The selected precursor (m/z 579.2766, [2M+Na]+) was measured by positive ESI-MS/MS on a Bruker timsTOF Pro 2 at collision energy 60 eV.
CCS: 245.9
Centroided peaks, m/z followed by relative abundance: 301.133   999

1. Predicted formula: C15H19FN2O2
2. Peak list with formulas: 301.133 C15H19FN2NaO2+
